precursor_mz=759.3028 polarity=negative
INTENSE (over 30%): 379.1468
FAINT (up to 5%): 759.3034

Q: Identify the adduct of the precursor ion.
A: [2M-H]-
Q: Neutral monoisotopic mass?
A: 380.1548
Q: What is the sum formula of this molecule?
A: C19H22F2N2O4
Q: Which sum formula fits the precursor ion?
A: C38H43F4N4O8-
Q: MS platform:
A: Bruker timsTOF Pro 2
Q: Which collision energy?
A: 20 eV
Q: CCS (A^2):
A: 257.6
